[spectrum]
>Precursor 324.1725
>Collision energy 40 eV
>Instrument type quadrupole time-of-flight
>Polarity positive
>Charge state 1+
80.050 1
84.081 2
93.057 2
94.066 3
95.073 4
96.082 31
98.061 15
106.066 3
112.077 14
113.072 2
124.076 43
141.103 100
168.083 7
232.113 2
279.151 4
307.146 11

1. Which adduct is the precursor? [M+H]+
2. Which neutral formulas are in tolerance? C16H22FN3O3 (+2.2 ppm), C10H23FN7O2P (+5.4 ppm), C24H21N (-6.7 ppm); 29 CHNOPSFCl formulas within 10 ppm
3. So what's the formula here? C16H22FN3O3
4. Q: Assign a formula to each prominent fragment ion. 307.146 C16H20FN2O3+, 141.103 C7H13N2O+, 112.077 C6H10NO+, 98.061 C5H8NO+, 96.082 C6H10N+
5. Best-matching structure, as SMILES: NC(=O)C1CCN(CC(=O)NCCOc2cccc(F)c2)CC1
